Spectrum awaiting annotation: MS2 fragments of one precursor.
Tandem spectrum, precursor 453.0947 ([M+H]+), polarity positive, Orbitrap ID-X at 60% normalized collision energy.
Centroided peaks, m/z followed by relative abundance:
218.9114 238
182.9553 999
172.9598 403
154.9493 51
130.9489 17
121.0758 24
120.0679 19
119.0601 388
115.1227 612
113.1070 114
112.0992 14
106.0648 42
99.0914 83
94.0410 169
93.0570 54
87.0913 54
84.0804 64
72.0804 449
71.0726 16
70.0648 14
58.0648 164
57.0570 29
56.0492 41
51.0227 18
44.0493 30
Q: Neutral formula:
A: C19H25BrN4O2S
Q: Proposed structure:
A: CCN1CCN(C(CNS(=O)(=O)c2ccc(Br)cc2)c2cccnc2)CC1
